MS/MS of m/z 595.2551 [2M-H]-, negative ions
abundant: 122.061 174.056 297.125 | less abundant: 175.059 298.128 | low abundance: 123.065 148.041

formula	C17H18N2O3
fragments	297.125 C17H17N2O3-; 174.056 C10H8NO2-; 148.041 C8H6NO2-; 122.061 C7H8NO-
smiles	CC(=O)Nc1ccc(CC(=O)Nc2ccc(C)cc2O)cc1
instrument	Bruker timsTOF Pro 2
collision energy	40 eV
ccs	229.6
